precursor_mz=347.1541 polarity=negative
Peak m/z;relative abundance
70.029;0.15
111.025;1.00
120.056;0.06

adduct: [M-H]-
neutral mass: 348.1598
formula: C17H21FN4O3
groups: amide; methoxy; benzene ring; pyrrolidine; aryl fluoride
smiles: COC1CC(c2nc(C)n[nH]2)N(C(=O)CCOc2ccc(F)cc2)C1
instrument: Bruker timsTOF Pro 2
collision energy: 60 eV
ccs: 193.0
